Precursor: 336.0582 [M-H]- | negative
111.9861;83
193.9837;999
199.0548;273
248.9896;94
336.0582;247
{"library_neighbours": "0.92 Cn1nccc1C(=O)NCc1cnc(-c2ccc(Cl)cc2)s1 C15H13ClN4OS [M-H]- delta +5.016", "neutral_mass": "337.0652", "candidate_formulas": "C15H16ClN3O2S (+0.9 ppm), C12H11N5O7 (-1.1 ppm), C14H21Cl2NO2S (-4.5 ppm), C13H7N9O3 (-5.1 ppm), C13H15ClF3N3S (+8.1 ppm); 95 CHNOPSFCl formulas within 10 ppm", "formula": "C15H16ClN3O2S", "rdbe": "9", "name": "N-{[2-(4-chlorophenyl)-1,3-thiazol-5-yl]methyl}morpholine-4-carboxamide", "smiles": "O=C(NCc1cnc(-c2ccc(Cl)cc2)s1)N1CCOCC1", "instrument": "Bruker timsTOF Pro 2", "collision_energy": "20/40/60 eV combined", "ccs": "183.9"}
